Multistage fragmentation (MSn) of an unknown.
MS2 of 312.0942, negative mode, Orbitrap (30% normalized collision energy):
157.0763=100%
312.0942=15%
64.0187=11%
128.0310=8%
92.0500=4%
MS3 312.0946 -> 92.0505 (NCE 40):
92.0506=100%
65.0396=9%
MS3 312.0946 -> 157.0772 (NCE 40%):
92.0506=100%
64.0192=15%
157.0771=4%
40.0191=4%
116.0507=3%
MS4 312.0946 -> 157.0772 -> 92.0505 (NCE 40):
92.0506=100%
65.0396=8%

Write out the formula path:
C17H12F2N3O- -(C11H6F2N2O)-> C6H6N-
C17H12F2N3O- -(C7H3F2NO)-> C10H9N2- -(C4H3N)-> C6H6N-
1. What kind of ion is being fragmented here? [M-H]-
2. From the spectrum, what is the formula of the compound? C17H13F2N3O
3. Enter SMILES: Cc1c(C(=O)Nc2cc(F)cc(F)c2)cnn1-c1ccccc1
